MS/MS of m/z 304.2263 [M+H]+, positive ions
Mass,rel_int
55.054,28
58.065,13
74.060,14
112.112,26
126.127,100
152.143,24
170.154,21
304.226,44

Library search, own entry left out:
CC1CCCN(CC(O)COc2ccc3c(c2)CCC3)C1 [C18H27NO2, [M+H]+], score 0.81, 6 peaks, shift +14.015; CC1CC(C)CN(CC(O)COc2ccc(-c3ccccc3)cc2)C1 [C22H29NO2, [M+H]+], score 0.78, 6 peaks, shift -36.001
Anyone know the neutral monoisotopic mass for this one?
303.2198
Which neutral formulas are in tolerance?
C12H26FN7O (+2.4 ppm), C19H29NO2 (-2.7 ppm), C12H29N7S (-4.9 ppm); 4 CHNOPSFCl formulas within 5 ppm
What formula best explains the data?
C19H29NO2
Main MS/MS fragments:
170.154 C10H20NO+; 152.143 C10H18N+; 126.127 C8H16N+; 112.112 C7H14N+; 55.054 C4H7+
Identify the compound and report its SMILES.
C=CCc1ccccc1OCC(O)CN1C(C)CCCC1C
Instrument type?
Orbitrap ID-X
Energy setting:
NCE 45
